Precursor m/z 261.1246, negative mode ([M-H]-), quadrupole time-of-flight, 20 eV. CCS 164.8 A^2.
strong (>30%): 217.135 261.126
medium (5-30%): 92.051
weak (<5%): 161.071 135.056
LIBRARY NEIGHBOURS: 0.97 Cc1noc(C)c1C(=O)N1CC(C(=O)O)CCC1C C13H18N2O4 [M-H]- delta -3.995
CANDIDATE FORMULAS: C14H18N2O3 (+0.5 ppm), C7H18N8OS (-2.1 ppm), C9H19ClN6O (+3.8 ppm), C9H18F4N2O2 (+5.5 ppm), C12H15FN6 (-9.0 ppm); 14 CHNOPSFCl formulas within 10 ppm
FORMULA: C14H18N2O3
FRAGMENTS: 217.135 C13H17N2O-; 92.051 C6H6N-
SMILES: Cc1cncc(C(=O)N2CC(C(=O)O)CCC2C)c1
NAME: 6-methyl-1-(5-methylpyridine-3-carbonyl)piperidine-3-carboxylic acid
